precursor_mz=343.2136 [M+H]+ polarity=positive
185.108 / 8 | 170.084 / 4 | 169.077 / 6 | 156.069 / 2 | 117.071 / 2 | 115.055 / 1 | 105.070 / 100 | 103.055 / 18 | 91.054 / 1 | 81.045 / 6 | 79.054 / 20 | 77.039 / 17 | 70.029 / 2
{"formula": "C19H26N4O2", "diagnostic_ions": "77.039 = phenyl", "smiles": "c1(CNC(=O)N2CCOCC2CC)nccn1CCc1ccccc1", "instrument": "Bruker timsTOF Pro 2", "collision_energy": "60 eV", "ccs": "179.3"}
